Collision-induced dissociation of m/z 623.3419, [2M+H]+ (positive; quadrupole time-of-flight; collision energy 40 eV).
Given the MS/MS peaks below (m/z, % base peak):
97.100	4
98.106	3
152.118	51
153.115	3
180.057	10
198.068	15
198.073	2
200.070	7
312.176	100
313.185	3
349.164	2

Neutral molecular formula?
C15H25N3O2S
Main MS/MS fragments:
198.068 C8H12N3OS+, 152.118 C8H14N3+, 97.100 C7H13+
In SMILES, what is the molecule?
c1(C2CCCN(S(=O)(=O)CC3(C)CC(C)C3)C2)ccn[nH]1
